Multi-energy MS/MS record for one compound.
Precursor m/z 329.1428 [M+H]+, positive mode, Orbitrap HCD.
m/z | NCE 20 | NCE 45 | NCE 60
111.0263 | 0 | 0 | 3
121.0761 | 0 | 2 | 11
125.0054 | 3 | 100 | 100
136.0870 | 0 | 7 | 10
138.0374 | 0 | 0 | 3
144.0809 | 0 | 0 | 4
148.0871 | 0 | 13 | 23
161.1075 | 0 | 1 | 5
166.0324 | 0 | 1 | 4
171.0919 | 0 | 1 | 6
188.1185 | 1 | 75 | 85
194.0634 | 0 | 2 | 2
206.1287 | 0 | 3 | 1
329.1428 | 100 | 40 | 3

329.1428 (C17H21N4OS+) dominates at low energy and 125.0054 (C6H5OS+) at high energy.
Question: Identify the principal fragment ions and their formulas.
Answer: 188.1185 C11H14N3+; 148.0871 C8H10N3+; 125.0054 C6H5OS+; 121.0761 C7H9N2+
Question: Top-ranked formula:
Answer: C17H20N4OS
Question: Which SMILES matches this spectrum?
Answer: Cc1ccc(C(=O)NC2CCN(c3ncnc4c3CCC4)C2)s1
Question: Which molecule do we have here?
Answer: N-(1-{5H,6H,7H-CYCLOPENTA[D]PYRIMIDIN-4-YL}PYRROLIDIN-3-YL)-5-METHYLTHIOPHENE-2-CARBOXAMIDE
